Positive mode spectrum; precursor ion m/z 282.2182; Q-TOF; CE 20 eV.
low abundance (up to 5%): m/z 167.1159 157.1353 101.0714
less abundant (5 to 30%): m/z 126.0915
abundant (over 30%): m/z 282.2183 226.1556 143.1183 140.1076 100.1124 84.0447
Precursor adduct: [M+H]+. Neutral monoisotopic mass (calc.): 281.2103. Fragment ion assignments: 226.1556 C11H20N3O2+, 143.1183 C7H15N2O+, 140.1076 C8H14NO+, 126.0915 C7H12NO+, 100.1124 C6H14N+, 84.0447 C4H6NO+. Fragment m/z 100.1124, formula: C6H14N+. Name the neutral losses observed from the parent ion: C4H8 (butene) to 226.1556. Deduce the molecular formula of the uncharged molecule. C15H27N3O2. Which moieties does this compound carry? lactam, urea. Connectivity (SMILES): O=C(NC1CC(=O)N(C(C)(C)C)C1)N(CC)CC(=C)C.
